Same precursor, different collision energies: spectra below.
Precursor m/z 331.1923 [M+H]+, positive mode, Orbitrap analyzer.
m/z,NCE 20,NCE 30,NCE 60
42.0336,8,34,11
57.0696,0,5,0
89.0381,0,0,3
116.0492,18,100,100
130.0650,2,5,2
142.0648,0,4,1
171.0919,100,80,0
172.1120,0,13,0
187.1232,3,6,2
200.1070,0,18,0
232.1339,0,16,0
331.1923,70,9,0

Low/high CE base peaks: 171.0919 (C11H11N2+) / 116.0492 (C8H6N+).
Fragments: 172.1120 C12H14N+; 171.0919 C11H11N2+; 116.0492 C8H6N+; 42.0336 C2H4N+
Formula: C21H22N4
Smiles: CC(C)c1nc2ccccc2n1C1CN(Cc2cccc(C#N)c2)C1
